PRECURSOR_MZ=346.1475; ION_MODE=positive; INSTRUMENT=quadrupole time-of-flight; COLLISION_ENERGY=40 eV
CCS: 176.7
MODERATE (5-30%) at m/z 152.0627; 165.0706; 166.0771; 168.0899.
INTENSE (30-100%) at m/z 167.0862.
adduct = [M+H]+
neutral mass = 345.1399
formula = C19H23NO3S
precursor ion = C19H24NO3S+
fragments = 167.0862 C13H11+; 165.0706 C13H9+; 152.0627 C12H8+
rdbe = 9
smiles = CCCS(=O)(=O)CC(=O)N(C)Cc1ccccc1-c1ccccc1
